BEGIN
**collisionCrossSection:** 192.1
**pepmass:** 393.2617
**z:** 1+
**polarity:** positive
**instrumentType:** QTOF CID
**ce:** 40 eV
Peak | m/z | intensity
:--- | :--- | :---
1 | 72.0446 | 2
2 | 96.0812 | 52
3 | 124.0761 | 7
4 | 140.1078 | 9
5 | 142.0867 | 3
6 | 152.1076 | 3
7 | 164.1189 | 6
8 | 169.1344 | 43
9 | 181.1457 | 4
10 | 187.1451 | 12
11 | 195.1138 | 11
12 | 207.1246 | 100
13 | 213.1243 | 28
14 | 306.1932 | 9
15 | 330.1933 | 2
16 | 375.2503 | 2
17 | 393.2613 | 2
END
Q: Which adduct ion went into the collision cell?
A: [M+H]+
Q: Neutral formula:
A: C19H32N6O3
Q: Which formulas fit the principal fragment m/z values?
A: 306.1932 C15H24N5O2+; 213.1243 C10H17N2O3+; 207.1246 C10H15N4O+; 195.1138 C10H15N2O2+; 187.1451 C9H19N2O2+; 169.1344 C9H17N2O+; 140.1078 C8H14NO+; 96.0812 C6H10N+
Q: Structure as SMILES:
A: CC(C)c1nnc2n1CC(NC(=O)N1CCCC(O)(CC(=O)N(C)C)C1)CC2
